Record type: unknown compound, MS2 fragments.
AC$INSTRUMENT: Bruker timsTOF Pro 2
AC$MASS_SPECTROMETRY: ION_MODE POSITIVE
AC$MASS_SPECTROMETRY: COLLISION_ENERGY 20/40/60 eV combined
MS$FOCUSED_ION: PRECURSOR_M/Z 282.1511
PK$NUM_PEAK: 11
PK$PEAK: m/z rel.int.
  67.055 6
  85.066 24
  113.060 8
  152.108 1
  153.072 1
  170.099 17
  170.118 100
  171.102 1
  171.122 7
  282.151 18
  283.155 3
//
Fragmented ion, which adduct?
[M+H]+
Q: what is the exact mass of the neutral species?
281.1427
Precursor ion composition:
C15H21FNO3+
Fragment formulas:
170.118 C9H16NO2+; 170.099 C9H13FNO+; 113.060 C6H9O2+; 85.066 C5H9O+; 67.055 C5H7+
Identify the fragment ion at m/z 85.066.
C5H9O+
Proposed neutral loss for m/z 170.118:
C6H5FO
Write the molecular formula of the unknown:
C15H20FNO3
Equivalents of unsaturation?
6
Which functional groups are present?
amide, benzene ring, aryl fluoride
Give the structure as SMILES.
CC(CNC(=O)C1CCOCC1)Oc1ccc(F)cc1
